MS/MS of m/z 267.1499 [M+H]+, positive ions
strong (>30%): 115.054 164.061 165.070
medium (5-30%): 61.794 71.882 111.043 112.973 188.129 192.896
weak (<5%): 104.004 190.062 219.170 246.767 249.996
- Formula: C17H18N2O
- Molecular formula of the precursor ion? C17H19N2O+
- Annotate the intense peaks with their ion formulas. 165.070 C13H9+; 164.061 C13H8+
- Resolved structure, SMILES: c1cccc2c1C(N(C)C(=O)C(C)N)c1ccccc1-2
- Instrument: Bruker timsTOF Pro 2
- Collision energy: 60 eV
